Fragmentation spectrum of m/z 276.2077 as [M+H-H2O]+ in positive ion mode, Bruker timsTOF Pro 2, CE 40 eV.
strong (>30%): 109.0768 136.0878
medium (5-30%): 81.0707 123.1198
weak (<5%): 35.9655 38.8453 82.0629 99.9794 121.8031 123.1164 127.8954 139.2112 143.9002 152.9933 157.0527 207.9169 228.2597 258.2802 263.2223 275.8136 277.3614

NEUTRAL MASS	293.2103
PRECURSOR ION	C16H26N3O+
FRAGMENTS	136.0878 C7H10N3+; 123.1164 C9H15+; 109.0768 C6H9N2+; 81.0707 C6H9+
FORMULA	C16H27N3O2
RDBE	5
GROUPS	amide, alcohol, pyrazole
SMILES	Cc1cc(C)n(CC(=O)NC(C)(CO)C2CCCCC2)n1
